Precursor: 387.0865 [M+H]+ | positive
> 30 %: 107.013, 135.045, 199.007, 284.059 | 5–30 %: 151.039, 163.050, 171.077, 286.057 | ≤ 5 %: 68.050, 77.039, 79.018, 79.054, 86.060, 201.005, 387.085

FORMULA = C15H18N2O8S
FRAGMENTS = 284.059 C12H14NO5S+; 199.007 C8H7O4S+; 171.077 C7H11N2O3+; 135.045 C8H7O2+; 107.013 C6H3O2+
DIAGNOSTIC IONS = 77.039 = phenyl
SMILES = NC(=O)COC(=O)C1CC(O)CN1S(=O)(=O)c1ccc2c(c1)OCCO2
INSTRUMENT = Bruker timsTOF Pro 2
COLLISION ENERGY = 20/40/60 eV combined
CCS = 183.6
